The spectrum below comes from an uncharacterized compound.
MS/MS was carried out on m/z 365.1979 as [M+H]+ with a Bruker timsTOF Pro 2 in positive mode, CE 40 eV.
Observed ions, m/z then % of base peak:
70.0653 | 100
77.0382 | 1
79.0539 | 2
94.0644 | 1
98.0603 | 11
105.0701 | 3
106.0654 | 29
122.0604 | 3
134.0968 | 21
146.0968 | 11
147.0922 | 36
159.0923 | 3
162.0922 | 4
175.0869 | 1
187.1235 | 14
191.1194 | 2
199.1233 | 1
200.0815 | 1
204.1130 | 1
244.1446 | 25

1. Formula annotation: C21H24N4O2
2. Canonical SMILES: CCc1ccc(-c2noc(CNC(C)(C)C(=O)Nc3ccccc3)n2)cc1
